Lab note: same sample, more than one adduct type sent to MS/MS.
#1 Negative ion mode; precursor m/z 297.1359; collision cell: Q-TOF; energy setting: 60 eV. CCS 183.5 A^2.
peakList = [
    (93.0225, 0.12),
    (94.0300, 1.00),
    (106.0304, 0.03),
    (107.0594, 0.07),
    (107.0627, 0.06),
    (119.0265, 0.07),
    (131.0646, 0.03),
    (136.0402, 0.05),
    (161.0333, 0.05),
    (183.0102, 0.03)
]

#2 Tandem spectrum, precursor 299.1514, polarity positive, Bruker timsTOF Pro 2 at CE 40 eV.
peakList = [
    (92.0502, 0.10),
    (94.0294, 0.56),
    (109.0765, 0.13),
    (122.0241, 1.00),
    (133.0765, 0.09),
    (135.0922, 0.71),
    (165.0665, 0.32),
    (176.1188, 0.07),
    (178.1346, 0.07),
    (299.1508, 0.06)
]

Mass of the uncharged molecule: 298.1432 from 297.1359 as [M-H]-; 298.1441 from 299.1514 as [M+H]+.
{"formula": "C16H18N4O2", "fragments": "from the [M+H]+ precursor, 165.0665 C8H9N2O2+, 135.0922 C8H11N2+, 122.0241 C6H4NO2+, 109.0765 C6H9N2+, 94.0294 C5H4NO+", "name": "4-[4-(4-methylpyridin-2-yl)piperazine-1-carbonyl]-1,2-dihydropyridin-2-one", "smiles": "Cc1ccnc(N2CCN(C(=O)c3cc[nH]c(=O)c3)CC2)c1"}
